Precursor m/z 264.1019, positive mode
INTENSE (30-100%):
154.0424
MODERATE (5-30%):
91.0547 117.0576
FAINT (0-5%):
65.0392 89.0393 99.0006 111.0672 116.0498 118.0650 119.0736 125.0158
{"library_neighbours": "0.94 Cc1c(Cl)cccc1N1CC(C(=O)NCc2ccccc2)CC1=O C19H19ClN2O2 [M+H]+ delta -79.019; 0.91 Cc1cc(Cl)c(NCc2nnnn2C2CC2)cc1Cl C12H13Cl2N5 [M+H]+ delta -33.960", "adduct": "[M+H]+", "candidate_formulas": "C12H14ClN5 (+3.2 ppm), C6H16ClF2N5O2 (-5.5 ppm), C15H12F3N (+9.3 ppm); 23 CHNOPSFCl formulas within 10 ppm", "formula": "C12H14ClN5", "name": "2-chloro-N-[(1-cyclopropyl-1H-1,2,3,4-tetrazol-5-yl)methyl]-6-methylaniline", "smiles": "C1CC1n1nnnc1CNc1c(C)cccc1Cl", "instrument": "Bruker timsTOF Pro 2", "collision_energy": "stepped 20/40/60 eV"}
